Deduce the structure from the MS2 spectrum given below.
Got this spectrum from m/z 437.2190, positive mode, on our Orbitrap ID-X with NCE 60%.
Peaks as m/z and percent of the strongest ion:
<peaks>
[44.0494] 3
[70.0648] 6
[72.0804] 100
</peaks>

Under [M+H]+, neutral M equals 437.2190 - 1.0073 = 436.2117 Da.
Of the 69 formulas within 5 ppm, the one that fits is C24H28N4O4 (+1.5 ppm, RDBE 13).
Consistent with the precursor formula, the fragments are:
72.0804 C4H10N+, loss of C20H19N3O4
70.0648 C4H8N+, loss of C20H21N3O4
44.0494 C2H6N+, loss of C22H23N3O4
Compound: chroman 1. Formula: C24H28N4O4. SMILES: O1CC(C(=O)Nc2ccc(-c3cn[nH]c3)cc2OCCN(C)C)Cc2cc(OC)ccc21.
